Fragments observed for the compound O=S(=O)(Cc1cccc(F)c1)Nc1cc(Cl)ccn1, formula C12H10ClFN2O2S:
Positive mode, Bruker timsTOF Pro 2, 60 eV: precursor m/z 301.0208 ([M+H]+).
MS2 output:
83.0294 37
89.0385 3 C7H5+
109.0450 100 C7H6F+
